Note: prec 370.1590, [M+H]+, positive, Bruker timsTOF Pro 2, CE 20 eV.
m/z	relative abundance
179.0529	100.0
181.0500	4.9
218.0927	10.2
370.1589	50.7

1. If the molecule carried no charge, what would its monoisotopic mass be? 369.1511
2. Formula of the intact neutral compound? C20H23N3O2S
3. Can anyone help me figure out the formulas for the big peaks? 218.0927 C11H12N3O2+, 179.0529 C10H11OS+
4. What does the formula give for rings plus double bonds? 11
5. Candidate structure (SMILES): CC1CCc2sc(C(=O)N3CCN(C(=O)c4ccccn4)CC3)cc2C1
